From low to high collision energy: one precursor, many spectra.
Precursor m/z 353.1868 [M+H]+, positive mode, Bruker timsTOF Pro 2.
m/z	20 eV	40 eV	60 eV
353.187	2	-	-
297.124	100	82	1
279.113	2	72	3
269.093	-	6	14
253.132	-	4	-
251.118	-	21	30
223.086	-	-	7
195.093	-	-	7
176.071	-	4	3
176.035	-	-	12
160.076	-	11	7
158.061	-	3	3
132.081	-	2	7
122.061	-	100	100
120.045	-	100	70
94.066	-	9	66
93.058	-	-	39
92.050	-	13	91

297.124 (C17H17N2O3+) is most intense at low collision energy but is overtaken by 122.061 (C7H8NO+) at high collision energy.
Fragment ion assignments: 297.124 C17H17N2O3+, 279.113 C17H15N2O2+, 269.093 C15H13N2O3+, 251.118 C16H15N2O+, 160.076 C10H10NO+, 122.061 C7H8NO+, 120.045 C7H6NO+, 94.066 C6H8N+. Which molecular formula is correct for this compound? C21H24N2O3. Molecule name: tert-butyl 1-(6-methylpyridine-3-carbonyl)-1,2,3,4-tetrahydroquinoline-6-carboxylate. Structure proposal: Cc1ccc(C(=O)N2CCCc3cc(C(=O)OC(C)(C)C)ccc32)cn1.
